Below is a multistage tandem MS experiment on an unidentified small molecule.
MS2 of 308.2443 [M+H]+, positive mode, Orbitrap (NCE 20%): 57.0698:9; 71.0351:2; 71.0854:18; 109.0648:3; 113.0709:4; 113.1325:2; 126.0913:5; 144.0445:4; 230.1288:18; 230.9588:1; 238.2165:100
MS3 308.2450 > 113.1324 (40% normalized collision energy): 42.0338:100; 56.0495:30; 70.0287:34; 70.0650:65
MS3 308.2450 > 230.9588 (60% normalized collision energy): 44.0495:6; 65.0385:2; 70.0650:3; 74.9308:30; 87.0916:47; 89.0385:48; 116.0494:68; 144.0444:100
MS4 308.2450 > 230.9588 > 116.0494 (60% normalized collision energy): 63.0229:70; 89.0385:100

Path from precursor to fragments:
C16H30N5O+ -(C8H13N5O)-> C8H17+
{"formula": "C16H29N5O", "smiles": "CC(C)CCCC(C)NC(=O)C1(n2cnnn2)CCCCC1"}
